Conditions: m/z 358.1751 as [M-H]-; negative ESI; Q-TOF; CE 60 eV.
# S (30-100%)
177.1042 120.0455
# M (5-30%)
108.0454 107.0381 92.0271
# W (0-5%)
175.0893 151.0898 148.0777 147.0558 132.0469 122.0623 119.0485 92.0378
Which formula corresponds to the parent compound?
C17H24F3N3O2
What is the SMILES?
CCC(C)C(NC(=O)N1CCN(c2cccc(O)c2)CC1)C(F)(F)F
